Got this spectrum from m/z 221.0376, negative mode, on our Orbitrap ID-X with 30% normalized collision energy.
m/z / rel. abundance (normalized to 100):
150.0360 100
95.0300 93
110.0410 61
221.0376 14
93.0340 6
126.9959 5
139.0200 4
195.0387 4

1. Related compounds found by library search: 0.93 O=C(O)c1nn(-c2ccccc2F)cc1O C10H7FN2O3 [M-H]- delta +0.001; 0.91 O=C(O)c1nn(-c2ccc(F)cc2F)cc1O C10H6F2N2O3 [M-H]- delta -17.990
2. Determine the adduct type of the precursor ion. [M-H]-
3. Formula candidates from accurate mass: C12H11ClO2 (+0.5 ppm), C5H10F4N2OS (-0.5 ppm), C10H7FN2O3 (+3.6 ppm), C9H12ClFO3 (-4.6 ppm); 10 CHNOPSFCl formulas within 5 ppm
4. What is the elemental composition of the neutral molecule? C10H7FN2O3
5. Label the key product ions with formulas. 95.0300 C6H4F-
6. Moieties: carboxylic acid, benzene ring, pyrazole, aryl fluoride
7. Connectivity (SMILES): c1(O)cn(-c2ccc(F)cc2)nc1C(=O)O
8. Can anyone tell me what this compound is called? 1-(4-fluorophenyl)-4-hydroxy-1H-pyrazole-3-carboxylic acid
